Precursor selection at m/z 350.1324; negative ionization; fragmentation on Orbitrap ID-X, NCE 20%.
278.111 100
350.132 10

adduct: [M-H]-
formula: C17H19F2N3O3
precursor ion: C17H18F2N3O3-
smiles: c1cc(F)c(F)cc1CN(CCC(=O)O)C(=O)c1c(C)nn(C)c1C
